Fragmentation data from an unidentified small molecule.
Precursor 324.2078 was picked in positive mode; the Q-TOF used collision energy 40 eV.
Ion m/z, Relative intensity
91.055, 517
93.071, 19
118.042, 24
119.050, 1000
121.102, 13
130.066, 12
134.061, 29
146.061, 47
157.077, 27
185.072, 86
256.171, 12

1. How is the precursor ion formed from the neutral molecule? [M+H]+
2. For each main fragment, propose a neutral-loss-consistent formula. 185.072 C11H9N2O+, 119.050 C8H7O+, 91.055 C7H7+
3. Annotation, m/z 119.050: C8H7O+
4. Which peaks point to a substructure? 91.055 = benzyl/tropylium
5. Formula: C20H25N3O
6. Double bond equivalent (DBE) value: 10
7. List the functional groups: amide, benzene ring, imidazole
8. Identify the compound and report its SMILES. CC(C)C1N(C(=O)c2cccc(Cn3ccnc3)c2)CC12CCC2
